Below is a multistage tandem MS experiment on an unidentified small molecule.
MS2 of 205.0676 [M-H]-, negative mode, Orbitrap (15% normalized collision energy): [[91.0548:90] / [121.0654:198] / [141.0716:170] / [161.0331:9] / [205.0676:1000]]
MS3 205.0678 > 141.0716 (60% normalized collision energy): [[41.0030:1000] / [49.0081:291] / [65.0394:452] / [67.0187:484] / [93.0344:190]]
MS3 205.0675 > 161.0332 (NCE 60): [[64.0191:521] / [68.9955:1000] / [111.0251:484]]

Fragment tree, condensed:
C9H11F2O3- -(CHFO2)-> C8H10FO-
Identify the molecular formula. C9H12F2O3. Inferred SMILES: O=C(O)C1(C2CCOCC2)CC1(F)F.
